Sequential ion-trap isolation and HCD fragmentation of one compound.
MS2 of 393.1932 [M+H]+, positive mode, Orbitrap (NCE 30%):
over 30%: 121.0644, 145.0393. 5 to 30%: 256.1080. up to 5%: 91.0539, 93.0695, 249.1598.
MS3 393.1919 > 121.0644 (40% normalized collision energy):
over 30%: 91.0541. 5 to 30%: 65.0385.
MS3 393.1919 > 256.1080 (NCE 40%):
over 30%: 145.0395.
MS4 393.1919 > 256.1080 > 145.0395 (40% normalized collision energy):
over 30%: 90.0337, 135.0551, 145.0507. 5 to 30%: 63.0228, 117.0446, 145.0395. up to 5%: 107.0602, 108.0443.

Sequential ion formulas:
C22H25N4O3+ -(C14H16N4O2)-> C8H9O+
C22H25N4O3+ -(C8H11NO)-> C14H14N3O2+ -(C6H9NO)-> C8H5N2O+
formula	C22H24N4O3
smiles	c1c(C(=O)N2CCCC(C(=O)NCc3ccccc3OC)C2)ccc2[nH]ncc12
